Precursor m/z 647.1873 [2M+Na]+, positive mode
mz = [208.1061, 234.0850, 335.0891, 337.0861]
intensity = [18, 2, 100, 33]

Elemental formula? C13H17ClN4O3. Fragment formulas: 208.1061 C8H15N3NaO2+. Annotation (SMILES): N(C)C(=O)C1CCCN1C(=O)CNC(=O)c1cc(Cl)c[nH]1. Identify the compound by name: 4-chloro-N-{2-[2-(methylcarbamoyl)pyrrolidin-1-yl]-2-oxoethyl}-1H-pyrrole-2-carboxamide. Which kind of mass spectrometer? Bruker timsTOF Pro 2. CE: stepped 20/40/60 eV. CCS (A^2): 234.7.
